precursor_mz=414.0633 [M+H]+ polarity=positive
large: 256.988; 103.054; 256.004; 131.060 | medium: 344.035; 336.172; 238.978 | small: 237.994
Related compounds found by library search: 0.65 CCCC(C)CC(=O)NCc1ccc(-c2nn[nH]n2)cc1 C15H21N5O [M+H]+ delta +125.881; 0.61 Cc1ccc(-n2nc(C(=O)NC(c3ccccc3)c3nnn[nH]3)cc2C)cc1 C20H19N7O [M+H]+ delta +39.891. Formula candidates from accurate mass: C18H13Cl2N7O (+0.4 ppm), C14H14F3NO10 (-2.3 ppm), C15H14Cl2FN7O2 (-2.4 ppm), C16H8F5N5O3 (+3.1 ppm), C14H13F2N7O2S2 (+4.8 ppm); 115 CHNOPSFCl formulas within 5 ppm. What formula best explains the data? C18H13Cl2N7O. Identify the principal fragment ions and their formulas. 344.035 C17H12Cl2N3O+, 256.004 C10H8Cl2N3O+, 238.978 C10H5Cl2N2O+, 237.994 C10H6Cl2N3+. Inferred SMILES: O=C(NC(c1ccccc1)c1nn[nH]n1)c1ccn(-c2ccc(Cl)cc2Cl)n1. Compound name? rel-1-(2,4-dichlorophenyl)-N-[(R)-phenyl(1H-1,2,3,4-tetrazol-5-yl)methyl]-1H-pyrazole-3-carboxamide. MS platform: Orbitrap ID-X. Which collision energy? 20% (normalized).
